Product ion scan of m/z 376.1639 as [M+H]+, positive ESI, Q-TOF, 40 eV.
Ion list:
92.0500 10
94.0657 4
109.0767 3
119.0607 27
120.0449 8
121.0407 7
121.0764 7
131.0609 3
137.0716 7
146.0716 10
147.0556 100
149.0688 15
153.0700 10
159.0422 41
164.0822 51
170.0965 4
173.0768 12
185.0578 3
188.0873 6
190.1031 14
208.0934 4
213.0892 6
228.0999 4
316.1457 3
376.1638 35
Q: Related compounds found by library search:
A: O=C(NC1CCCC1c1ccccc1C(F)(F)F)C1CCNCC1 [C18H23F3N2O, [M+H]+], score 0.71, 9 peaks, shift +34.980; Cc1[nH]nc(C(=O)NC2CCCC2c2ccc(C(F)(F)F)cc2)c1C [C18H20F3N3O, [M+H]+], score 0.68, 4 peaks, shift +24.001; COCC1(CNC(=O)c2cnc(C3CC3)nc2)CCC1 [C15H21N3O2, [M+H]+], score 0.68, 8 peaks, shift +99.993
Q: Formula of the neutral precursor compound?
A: C20H20F3N3O
Q: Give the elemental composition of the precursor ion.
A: C20H21F3N3O+
Q: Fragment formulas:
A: 190.1031 C12H13FN+; 164.0822 C8H10N3O+; 159.0422 C8H6F3+; 147.0556 C8H7N2O+; 119.0607 C7H7N2+
Q: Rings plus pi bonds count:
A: 11
Q: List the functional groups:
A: amide; benzene ring; pyrimidine; trifluoromethyl
Q: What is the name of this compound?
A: 4-cyclopropyl-N-{2-[2-(trifluoromethyl)phenyl]cyclopentyl}pyrimidine-5-carboxamide
Q: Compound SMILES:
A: c1(C2CCCC2NC(=O)c2cncnc2C2CC2)ccccc1C(F)(F)F
